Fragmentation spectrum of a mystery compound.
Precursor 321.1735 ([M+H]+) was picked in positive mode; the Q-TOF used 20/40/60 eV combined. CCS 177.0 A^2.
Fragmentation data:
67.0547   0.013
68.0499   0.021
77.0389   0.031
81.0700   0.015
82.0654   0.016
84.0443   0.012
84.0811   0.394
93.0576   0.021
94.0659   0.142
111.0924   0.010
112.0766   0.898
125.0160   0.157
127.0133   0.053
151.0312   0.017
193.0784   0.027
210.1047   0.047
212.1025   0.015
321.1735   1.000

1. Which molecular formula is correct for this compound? C18H25ClN2O
2. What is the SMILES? O=C(NCC1(c2cccc(Cl)c2)CCCC1)C1CCNCC1
